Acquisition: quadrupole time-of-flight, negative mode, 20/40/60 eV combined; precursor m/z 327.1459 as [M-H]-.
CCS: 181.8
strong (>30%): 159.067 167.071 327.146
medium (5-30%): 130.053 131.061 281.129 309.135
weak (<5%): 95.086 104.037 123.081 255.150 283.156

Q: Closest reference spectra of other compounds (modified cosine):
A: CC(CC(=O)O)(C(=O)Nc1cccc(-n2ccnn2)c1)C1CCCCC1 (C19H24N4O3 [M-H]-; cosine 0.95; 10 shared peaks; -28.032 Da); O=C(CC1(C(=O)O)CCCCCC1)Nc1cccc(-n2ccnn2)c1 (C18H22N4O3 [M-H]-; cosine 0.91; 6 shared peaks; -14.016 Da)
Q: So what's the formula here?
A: C17H20N4O3
Q: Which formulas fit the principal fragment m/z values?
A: 309.135 C17H17N4O2-, 167.071 C9H11O3-, 159.067 C8H7N4-
Q: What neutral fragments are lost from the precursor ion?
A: H2O (water) to 309.135
Q: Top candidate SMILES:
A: O=C(CC1(C(=O)O)CCCCC1)Nc1cccc(-n2ccnn2)c1
Q: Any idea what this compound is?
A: 1-({[3-(1H-1,2,3-triazol-1-yl)phenyl]carbamoyl}methyl)cyclohexane-1-carboxylic acid
